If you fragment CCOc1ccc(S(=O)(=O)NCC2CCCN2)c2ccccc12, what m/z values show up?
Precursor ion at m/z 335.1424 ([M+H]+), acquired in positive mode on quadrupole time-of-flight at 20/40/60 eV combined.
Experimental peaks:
70.066 : 126 C4H8N+ / 84.082 : 109 C5H10N+ / 103.055 : 69 / 105.034 : 47 / 115.055 : 332 C9H7+
131.050 : 131 / 143.050 : 389 C10H7O+ / 159.045 : 484 / 163.054 : 999 / 171.081 : 309 C12H11O+
187.076 : 106 / 235.043 : 61 C12H11O3S+ / 335.143 : 495 C17H23N2O3S+
Collision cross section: 184.2
